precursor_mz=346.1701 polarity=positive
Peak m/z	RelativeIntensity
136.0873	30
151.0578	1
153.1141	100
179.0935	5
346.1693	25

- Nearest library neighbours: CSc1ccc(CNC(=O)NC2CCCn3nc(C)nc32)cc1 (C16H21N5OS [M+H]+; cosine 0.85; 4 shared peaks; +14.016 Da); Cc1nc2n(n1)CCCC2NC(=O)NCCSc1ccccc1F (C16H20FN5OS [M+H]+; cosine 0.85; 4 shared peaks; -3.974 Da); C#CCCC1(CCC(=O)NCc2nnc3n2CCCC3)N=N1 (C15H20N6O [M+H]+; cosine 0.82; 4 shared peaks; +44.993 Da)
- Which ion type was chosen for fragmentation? [M+H]+
- Which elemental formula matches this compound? C17H23N5OS
- Molecular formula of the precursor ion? C17H24N5OS+
- Can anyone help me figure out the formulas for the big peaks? 179.0935 C8H11N4O+, 153.1141 C7H13N4+, 136.0873 C7H10N3+
- Compute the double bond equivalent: 9
- Top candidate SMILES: Cc1ccc(SCCNC(=O)NC2CCCn3nc(C)nc32)cc1
- Instrument: Bruker timsTOF Pro 2
- Which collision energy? 20 eV
- Collision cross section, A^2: 178.2
